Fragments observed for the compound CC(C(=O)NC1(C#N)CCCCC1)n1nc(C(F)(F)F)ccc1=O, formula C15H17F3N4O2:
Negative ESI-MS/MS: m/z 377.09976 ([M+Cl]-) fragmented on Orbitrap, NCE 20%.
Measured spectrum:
191.04265 31
314.11063 23 C14H15F3N3O2-
341.12219 100 C15H16F3N4O2-
